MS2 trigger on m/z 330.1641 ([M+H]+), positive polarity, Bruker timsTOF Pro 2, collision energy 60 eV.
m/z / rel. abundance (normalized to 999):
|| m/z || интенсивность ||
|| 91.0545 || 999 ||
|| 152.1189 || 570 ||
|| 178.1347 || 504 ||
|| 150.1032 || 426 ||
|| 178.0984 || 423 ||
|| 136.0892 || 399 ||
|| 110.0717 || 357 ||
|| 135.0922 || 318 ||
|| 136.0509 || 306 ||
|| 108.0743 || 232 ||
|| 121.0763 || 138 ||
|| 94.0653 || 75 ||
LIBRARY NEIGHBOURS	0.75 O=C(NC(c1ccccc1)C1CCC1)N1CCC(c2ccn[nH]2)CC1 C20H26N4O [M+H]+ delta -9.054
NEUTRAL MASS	329.1562
CANDIDATE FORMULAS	C14H26ClF2NO3 (-0.3 ppm), C15H24FN3O2S (-1.5 ppm), C18H23N3OS (+1.9 ppm), C13H29FNO3PS (-6.6 ppm), C20H24ClNO (+6.6 ppm); 40 CHNOPSFCl formulas within 10 ppm
FORMULA	C18H23N3OS
FRAGMENTS	178.1347 C10H16N3+, 178.0984 C9H12N3O+, 152.1189 C8H14N3+, 150.1032 C8H12N3+, 136.0509 C6H6N3O+, 135.0922 C8H11N2+, 110.0717 C5H8N3+, 91.0545 C7H7+
RDBE	9
SMILES	CC(SCc1ccccc1)C(=O)Nc1c2c(nn1C)CCCC2
NAME	2-(benzylsulfanyl)-N-(2-methyl-4,5,6,7-tetrahydro-2H-indazol-3-yl)propanamide
